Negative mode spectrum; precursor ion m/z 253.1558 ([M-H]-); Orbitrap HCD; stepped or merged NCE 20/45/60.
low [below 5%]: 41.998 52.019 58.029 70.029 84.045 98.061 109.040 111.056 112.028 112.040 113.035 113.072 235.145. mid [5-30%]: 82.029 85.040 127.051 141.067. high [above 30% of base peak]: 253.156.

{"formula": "C13H22N2O3", "smiles": "CC1CCCC(O)(CNC(=O)C2CCC(=O)N2)C1"}
